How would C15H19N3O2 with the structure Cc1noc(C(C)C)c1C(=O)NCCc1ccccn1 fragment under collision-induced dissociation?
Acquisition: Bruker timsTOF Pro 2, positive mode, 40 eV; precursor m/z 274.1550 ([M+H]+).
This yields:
HIGH (over 30%): 106.066 [C7H8N+], 152.071 [C8H10NO2+]. MID (5 to 30%): 82.029 [C4H4NO+], 78.034 [C5H4N+].
CCS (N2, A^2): 167.5
